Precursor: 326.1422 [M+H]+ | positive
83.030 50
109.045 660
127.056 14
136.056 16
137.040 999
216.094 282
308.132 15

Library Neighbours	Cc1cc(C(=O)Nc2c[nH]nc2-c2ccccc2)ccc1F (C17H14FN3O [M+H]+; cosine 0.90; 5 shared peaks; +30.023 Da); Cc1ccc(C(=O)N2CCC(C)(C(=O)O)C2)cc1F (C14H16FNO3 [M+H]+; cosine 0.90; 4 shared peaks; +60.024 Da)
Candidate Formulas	C17H16FN5O (+3.2 ppm), C12H22F2N3O3P (-5.4 ppm), C14H22F3NO2S (+8.0 ppm), C12H25ClN3O3P (+8.4 ppm); 38 CHNOPSFCl formulas within 10 ppm
Formula	C17H16FN5O
Precursor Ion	C17H17FN5O+
Smiles	c1cc(C)nnc1-n1nc(C)cc1NC(=O)c1cc(C)cc(F)c1
Instrument	Bruker timsTOF Pro 2
Collision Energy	40 eV
Ccs	179.7
